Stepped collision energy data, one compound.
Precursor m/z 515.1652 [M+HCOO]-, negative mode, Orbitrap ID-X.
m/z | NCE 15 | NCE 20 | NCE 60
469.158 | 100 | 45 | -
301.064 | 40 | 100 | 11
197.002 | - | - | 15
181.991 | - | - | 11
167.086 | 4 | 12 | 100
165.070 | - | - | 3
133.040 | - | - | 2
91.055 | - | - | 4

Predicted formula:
C28H26N2O3S
Proposed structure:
O=C(Nc1ccc(S(=O)(=O)NCCc2ccccc2)cc1)C(c1ccccc1)c1ccccc1
